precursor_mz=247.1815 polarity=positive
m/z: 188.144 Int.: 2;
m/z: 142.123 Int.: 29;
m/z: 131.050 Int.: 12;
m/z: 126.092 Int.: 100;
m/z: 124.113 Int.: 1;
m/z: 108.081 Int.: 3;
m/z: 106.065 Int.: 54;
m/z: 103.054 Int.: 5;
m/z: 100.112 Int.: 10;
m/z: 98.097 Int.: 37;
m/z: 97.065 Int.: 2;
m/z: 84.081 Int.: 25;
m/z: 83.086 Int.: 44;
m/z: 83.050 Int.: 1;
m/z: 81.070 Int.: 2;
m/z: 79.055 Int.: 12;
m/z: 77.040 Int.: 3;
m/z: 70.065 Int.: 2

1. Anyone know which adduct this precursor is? [M+H]+
2. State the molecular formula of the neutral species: C15H22N2O
3. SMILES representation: CC1CCCN(C(=O)CC(N)c2ccccc2)C1
4. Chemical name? 3-amino-1-(3-methylpiperidin-1-yl)-3-phenylpropan-1-one
5. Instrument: Bruker timsTOF Pro 2
6. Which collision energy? 40 eV
7. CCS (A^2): 162.0
